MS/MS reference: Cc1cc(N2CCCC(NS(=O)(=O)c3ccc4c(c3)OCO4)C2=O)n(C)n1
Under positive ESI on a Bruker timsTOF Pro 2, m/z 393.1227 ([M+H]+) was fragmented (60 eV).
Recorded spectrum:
mz,intensity,formula
124.087,100,C6H10N3+
121.029,18,C7H5O2+
123.092,15,C7H11N2+
110.075,14,
164.118,11,C9H14N3+
138.066,11,C6H8N3O+
113.071,10,C5H9N2O+
136.087,10,C7H10N3+
